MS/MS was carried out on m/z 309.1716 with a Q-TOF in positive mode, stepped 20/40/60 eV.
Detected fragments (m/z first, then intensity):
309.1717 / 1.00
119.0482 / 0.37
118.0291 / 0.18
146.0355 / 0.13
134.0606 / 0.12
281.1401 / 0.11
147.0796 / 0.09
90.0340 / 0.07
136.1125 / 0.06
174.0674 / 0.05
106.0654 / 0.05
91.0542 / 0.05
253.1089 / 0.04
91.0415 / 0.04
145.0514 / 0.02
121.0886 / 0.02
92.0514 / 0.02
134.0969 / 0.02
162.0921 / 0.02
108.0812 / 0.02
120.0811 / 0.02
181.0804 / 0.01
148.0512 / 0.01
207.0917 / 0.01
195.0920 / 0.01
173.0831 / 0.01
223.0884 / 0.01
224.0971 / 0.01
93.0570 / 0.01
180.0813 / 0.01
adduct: [M+H]+
formula: C18H20N4O
fragments: 281.1401 C16H17N4O+; 147.0796 C10H11O+; 146.0355 C7H4N3O+; 134.0606 C8H8NO+; 119.0482 C8H7O+
neutral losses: C2H4 (ethylene) to 281.1401
smiles: CCN(C(=O)c1ccc2c(c1)nnn2CC)c1cccc(C)c1
name: N,1-diethyl-N-(3-methylphenyl)-1H-1,2,3-benzotriazole-5-carboxamide
